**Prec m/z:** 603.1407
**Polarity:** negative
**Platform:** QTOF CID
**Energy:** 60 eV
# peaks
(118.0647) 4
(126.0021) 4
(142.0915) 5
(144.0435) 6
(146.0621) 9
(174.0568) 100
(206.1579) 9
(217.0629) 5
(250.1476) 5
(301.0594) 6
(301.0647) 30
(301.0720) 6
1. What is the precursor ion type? [2M-H]-
2. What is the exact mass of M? 302.0725
3. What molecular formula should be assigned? C15H14N2O3S
4. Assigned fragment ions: 217.0629 C11H9N2O3-, 174.0568 C10H8NO2-, 146.0621 C9H8NO-, 126.0021 C5H4NOS-, 118.0647 C8H8N-
5. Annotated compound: N-[1-(3-oxo-3,4-dihydro-2H-1,4-benzoxazin-6-yl)ethyl]thiophene-2-carboxamide
6. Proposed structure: CC(NC(=O)c1cccs1)c1ccc2c(c1)NC(=O)CO2
